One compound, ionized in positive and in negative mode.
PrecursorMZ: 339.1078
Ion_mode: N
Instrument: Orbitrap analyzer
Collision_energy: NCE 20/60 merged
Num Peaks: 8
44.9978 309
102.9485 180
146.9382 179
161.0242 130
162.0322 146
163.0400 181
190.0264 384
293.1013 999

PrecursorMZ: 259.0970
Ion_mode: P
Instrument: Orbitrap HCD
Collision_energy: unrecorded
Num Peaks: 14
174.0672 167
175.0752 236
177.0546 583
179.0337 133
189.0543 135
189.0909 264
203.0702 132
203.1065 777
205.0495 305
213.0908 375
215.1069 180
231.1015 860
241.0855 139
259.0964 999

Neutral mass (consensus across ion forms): 294.1096 from 339.1078 as [M+HCOO]-, 294.1109 from 259.0970 as [M+H-2H2O]+
What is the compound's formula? C15H18O6. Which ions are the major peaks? from the [M+H-2H2O]+ precursor, 231.1015 C14H15O3+, 213.0908 C14H13O2+, 205.0495 C11H9O4+, 203.1065 C13H15O2+, 177.0546 C10H9O3+. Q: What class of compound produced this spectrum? Isocoumarins and derivatives. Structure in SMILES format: c1c(OC)cc2cc(CC(O)CC(C)O)oc(=O)c2c1O. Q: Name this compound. 3-(2,4-dihydroxypentyl)-8-hydroxy-6-methoxyisochromen-1-one.
